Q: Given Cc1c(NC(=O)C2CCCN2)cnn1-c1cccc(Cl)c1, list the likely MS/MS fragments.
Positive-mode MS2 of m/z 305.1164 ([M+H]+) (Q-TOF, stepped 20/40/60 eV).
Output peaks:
HIGH:
70.0652 [C4H8N+], 208.0642 [C10H11ClN3+]
MID:
156.0684 [C10H8N2+], 191.0377 [C10H8ClN2+], 305.1167 [C15H18ClN4O+]
LOW:
68.0495 [C4H6N+], 110.9995 [C6H4Cl+], 152.0264, 164.0264, 236.0588 [C11H11ClN3O+]
CCS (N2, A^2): 178.6
